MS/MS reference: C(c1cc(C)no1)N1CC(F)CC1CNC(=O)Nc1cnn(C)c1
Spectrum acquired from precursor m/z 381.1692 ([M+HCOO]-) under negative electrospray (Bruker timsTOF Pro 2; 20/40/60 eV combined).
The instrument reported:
Tall [>30%]: 238.099 315.157 335.164
Medium [5-30%]: 96.056 192.114 218.093
Collision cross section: 198.6
